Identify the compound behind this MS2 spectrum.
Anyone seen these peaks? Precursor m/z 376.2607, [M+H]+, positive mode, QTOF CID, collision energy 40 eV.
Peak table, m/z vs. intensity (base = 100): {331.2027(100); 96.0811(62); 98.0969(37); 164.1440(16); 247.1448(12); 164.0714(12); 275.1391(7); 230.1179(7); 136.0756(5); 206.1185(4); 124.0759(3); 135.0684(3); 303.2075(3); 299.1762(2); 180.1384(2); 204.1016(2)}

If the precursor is [M+H]+, then M = 376.2607 - 1.0073 = 375.2534 Da.
10 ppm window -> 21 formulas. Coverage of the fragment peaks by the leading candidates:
C14H33N9OS +1.5 ppm, 99%
C21H33N3O3 +3.3 ppm, 99%
C19H35F2N3S +3.9 ppm, 80%
C16H34ClN7O +5.6 ppm, 97%
C15H34N7O2P +6.0 ppm, 87%
Rather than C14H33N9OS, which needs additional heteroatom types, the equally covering C21H33N3O3 is selected (+3.3 ppm, RDBE 7).
Main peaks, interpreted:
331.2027 C19H27N2O3+, loss of dimethylamine or ethylamine (C2H7N)
275.1391 C15H19N2O3+, loss of C6H15N
247.1448 C14H19N2O2+, loss of C7H15NO
230.1179 C14H16NO2+, loss of C7H18N2O
164.1440 C11H18N+, loss of C10H16N2O3
164.0714 C9H10NO2+, loss of C12H24N2O
136.0756 C8H10NO+, loss of C13H24N2O2
98.0969 C6H12N+, loss of C15H22N2O3
96.0811 C6H10N+, loss of C15H24N2O3
Structural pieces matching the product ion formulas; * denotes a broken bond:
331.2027 *C(=O)c1ccc(OC)c(NCC2CCN(C(=O)CC(C)C)CC2)c1
275.1391 *C(=O)c1ccc(OC)c(NCC2CCN(C(*)=O)CC2)c1
136.0756 *CNc1cc(*)ccc1OC
98.0969 *CC1CCN(*)CC1
Conclusion: 4-methoxy-N,N-dimethyl-3-({[1-(3-methylbutanoyl)piperidin-4-yl]methyl}amino)benzamide, C21H33N3O3, COc1ccc(C(=O)N(C)C)cc1NCC1CCN(C(=O)CC(C)C)CC1.
